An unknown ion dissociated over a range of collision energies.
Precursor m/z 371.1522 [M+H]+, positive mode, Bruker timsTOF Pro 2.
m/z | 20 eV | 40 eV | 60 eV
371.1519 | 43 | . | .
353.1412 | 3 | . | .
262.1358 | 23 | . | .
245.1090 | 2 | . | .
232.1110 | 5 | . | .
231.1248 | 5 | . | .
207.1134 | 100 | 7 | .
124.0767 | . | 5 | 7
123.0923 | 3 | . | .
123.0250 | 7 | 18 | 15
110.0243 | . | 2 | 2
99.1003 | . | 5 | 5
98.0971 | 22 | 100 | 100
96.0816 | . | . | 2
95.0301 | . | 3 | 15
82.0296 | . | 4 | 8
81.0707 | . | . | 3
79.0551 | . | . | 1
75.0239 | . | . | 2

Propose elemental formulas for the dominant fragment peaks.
262.1358 C14H17FN3O+, 98.0971 C6H12N+, 95.0301 C6H4F+
Write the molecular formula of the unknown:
C19H19FN4O3
Name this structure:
1-{2-[5-(4-fluorophenyl)-1,2,4-oxadiazol-3-yl]azepan-1-yl}-2-(1,2-oxazol-3-yl)ethan-1-one
Give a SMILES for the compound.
C1CCCN(C(=O)Cc2ccon2)C(c2noc(-c3ccc(F)cc3)n2)C1
